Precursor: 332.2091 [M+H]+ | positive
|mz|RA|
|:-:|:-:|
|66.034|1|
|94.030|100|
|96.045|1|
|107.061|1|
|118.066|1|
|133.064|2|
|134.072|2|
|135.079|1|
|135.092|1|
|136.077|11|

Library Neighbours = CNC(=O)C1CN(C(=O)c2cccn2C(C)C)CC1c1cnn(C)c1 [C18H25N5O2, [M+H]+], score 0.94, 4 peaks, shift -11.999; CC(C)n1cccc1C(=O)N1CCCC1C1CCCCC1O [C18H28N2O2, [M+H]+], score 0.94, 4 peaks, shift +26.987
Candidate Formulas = C14H26FN5O3 (-0.4 ppm), C17H25N5O2 (+3.0 ppm), C11H27F2N5O4 (-3.9 ppm); 16 CHNOPSFCl formulas within 10 ppm
Formula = C17H25N5O2
Groups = amide; methoxy; piperidine
Smiles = COCc1n[nH]c(C2CCCCN2C(=O)c2cccn2C(C)C)n1
Name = 2-[3-(methoxymethyl)-1H-1,2,4-triazol-5-yl]-1-[1-(propan-2-yl)-1H-pyrrole-2-carbonyl]piperidine
Instrument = Bruker timsTOF Pro 2
Collision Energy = 60 eV
Ccs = 179.4
